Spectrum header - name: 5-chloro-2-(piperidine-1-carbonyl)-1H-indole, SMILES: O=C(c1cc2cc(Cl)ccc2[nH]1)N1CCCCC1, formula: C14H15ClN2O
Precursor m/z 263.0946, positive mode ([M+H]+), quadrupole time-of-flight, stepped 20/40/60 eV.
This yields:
69.071 4 C5H9+
84.082 4 C5H10N+
86.098 24 C5H12N+
112.077 100 C6H10NO+
123.001 38
150.012 19 C8H5ClN+
178.006 35 C9H5ClNO+
263.096 55 C14H16ClN2O+
Collision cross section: 162.3
